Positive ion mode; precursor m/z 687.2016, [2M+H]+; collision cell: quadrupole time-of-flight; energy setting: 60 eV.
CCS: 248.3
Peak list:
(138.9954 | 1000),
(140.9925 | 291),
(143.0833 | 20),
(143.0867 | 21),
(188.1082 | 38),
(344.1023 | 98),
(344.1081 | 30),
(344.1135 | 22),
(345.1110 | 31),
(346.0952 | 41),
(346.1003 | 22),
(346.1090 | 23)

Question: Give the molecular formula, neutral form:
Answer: C19H18ClNO3
Question: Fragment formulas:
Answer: 188.1082 C12H14NO+; 138.9954 C7H4ClO+
Question: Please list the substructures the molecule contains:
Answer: carboxylic acid, amide, benzene ring, piperidine, aryl chloride
Question: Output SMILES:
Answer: O=C(O)c1ccccc1C1CCN(C(=O)c2ccc(Cl)cc2)CC1
